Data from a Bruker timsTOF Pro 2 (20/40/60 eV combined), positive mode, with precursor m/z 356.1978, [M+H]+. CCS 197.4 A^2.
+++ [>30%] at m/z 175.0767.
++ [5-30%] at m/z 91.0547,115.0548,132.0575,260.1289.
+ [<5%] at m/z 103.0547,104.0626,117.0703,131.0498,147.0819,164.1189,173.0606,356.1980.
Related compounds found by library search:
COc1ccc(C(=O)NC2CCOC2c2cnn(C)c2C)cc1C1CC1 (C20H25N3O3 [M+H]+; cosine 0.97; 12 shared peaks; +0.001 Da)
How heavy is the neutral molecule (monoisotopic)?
355.1896
Which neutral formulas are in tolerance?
C19H30ClNO3 (-2.5 ppm), C20H25N3O3 (+2.6 ppm), C18H27F2N3S (+3.2 ppm), C17H29ClF3NO (+4.4 ppm); 42 CHNOPSFCl formulas within 10 ppm
What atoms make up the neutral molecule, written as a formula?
C20H25N3O3
Peak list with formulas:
175.0767 C11H11O2+; 115.0548 C9H7+; 91.0547 C7H7+
Key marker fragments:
91.0547 = benzyl/tropylium
What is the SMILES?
COc1ccc(C(=O)NC2CCOC2c2cn(C)nc2C)cc1C1CC1
